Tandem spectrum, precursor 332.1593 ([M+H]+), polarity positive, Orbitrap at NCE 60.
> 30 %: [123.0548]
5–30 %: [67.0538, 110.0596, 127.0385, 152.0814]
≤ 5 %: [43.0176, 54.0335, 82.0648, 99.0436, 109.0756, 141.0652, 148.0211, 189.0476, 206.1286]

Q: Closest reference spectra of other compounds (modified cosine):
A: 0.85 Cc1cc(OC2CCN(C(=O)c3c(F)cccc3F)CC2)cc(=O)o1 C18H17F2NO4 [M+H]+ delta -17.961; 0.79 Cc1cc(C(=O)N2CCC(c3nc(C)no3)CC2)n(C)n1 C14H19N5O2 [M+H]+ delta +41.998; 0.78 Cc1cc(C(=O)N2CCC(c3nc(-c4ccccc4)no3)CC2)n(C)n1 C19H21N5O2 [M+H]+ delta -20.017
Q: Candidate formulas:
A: C18H22FN3S (+0.5 ppm), C17H24ClF2NO (+1.7 ppm), C17H21N3O4 (-3.6 ppm), C13H17N9O2 (+4.5 ppm); 20 CHNOPSFCl formulas within 5 ppm
Q: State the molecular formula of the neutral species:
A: C17H21N3O4
Q: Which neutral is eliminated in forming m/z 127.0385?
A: C11H15N3O
Q: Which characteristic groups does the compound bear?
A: amide; piperidine; pyrazole
Q: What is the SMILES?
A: Cc1cc(C(=O)N2CCC(Oc3cc(C)oc(=O)c3)CC2)n(C)n1
